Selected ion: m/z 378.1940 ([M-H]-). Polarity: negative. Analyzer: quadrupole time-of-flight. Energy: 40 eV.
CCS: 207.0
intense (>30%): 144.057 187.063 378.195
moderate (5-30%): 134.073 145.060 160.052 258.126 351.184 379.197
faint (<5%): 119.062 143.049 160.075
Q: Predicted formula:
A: C21H25N5O2
Q: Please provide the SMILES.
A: Cc1[nH]c2ncnc(NC(=O)c3ccc(CN(C)C(=O)C(C)C)cc3)c2c1C
